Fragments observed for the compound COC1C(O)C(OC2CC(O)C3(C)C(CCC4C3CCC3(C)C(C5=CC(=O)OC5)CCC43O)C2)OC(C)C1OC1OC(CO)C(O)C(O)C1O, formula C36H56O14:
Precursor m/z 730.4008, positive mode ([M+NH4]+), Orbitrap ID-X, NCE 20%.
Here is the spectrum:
87.0438 11 C4H7O2+
129.0545 6 C6H9O3+
143.0703 21 C7H11O3+
161.0808 19 C7H13O4+
337.2167 11 C23H29O2+
355.2273 100 C23H31O3+
373.2379 79 C23H33O4+
391.2487 19 C23H35O5+
